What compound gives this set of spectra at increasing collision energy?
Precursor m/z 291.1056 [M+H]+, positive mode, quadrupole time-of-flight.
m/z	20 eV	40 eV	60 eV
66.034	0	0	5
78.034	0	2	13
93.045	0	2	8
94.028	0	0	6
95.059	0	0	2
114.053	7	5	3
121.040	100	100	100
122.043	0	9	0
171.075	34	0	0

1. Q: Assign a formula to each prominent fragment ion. 171.075 C5H10F3N2O+; 121.040 C6H5N2O+; 78.034 C5H4N+
2. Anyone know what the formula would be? C11H13F3N4O2
3. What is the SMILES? CN(CC(F)(F)F)C(=O)CNC(=O)Nc1cccnc1
